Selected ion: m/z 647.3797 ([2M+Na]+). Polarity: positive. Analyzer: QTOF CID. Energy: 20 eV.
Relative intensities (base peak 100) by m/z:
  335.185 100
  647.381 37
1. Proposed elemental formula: C18H24N4O
2. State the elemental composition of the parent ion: C36H48N8NaO2+
3. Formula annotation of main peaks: 335.185 C18H24N4NaO+
